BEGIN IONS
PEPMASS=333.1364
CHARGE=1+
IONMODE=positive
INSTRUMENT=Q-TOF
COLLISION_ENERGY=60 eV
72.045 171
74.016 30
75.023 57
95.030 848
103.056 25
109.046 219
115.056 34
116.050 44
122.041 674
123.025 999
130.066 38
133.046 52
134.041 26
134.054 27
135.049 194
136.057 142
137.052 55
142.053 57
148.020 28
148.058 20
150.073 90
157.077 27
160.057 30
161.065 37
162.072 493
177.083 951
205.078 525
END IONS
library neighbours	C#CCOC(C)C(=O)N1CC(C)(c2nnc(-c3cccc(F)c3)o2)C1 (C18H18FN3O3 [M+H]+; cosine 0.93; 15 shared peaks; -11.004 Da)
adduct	[M+H]+
formula	C16H17FN4O3
fragments	205.078 C11H10FN2O+, 177.083 C10H10FN2+, 109.046 C7H6F+, 95.030 C6H4F+, 72.045 C3H6NO+
diagnostic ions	109.046 = fluorobenzyl
smiles	CC1(c2nnc(-c3cccc(F)c3)o2)CN(C(=O)C2(O)CNC2)C1
name	3-{3-[5-(3-fluorophenyl)-1,3,4-oxadiazol-2-yl]-3-methylazetidine-1-carbonyl}azetidin-3-ol
